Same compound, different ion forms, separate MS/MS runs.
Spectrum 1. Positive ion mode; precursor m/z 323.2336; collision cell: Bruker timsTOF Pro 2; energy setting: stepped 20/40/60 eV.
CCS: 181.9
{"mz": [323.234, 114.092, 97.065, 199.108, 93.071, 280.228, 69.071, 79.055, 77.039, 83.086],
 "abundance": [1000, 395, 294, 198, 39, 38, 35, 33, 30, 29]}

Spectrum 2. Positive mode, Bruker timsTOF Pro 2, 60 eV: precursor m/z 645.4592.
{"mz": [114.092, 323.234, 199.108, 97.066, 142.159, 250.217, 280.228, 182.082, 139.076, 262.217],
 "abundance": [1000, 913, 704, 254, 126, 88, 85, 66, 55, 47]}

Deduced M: 322.2263 from 323.2336 as [M+H]+, 322.2260 from 645.4592 as [2M+H]+.
{"formula": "C18H30N2O3", "fragments": "from the [M+H]+ precursor, 280.228 C17H30NO2+; 199.108 C9H15N2O3+; 114.092 C6H12NO+; 97.065 C6H9O+; 93.071 C7H9+", "smiles": "CC1CCCC(CN2C(=O)CC(C3CCOCC3)NC2=O)C1C"}
